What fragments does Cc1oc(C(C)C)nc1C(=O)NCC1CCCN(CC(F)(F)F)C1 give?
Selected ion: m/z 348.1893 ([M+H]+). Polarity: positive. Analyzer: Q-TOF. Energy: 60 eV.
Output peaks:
* (68.0134,17) C3H2NO+
* (82.0652,73) C5H8N+
* (110.0236,43) C5H4NO2+
* (110.0602,26) C6H8NO+
* (112.0369,26) C3H5F3N+
* (124.0762,34) C7H10NO+
* (126.0529,57) C4H7F3N+
* (152.0709,100) C8H10NO2+
